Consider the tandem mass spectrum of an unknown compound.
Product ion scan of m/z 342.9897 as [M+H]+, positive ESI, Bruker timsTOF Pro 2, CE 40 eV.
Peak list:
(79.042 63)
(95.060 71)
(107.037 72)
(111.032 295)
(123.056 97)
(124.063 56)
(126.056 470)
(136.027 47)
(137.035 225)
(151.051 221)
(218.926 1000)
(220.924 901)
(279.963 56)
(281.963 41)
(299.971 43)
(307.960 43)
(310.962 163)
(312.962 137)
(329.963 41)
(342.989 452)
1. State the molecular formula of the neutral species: C13H9BrF2N2O2
2. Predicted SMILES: COc1ccncc1NC(=O)c1c(F)cc(Br)cc1F
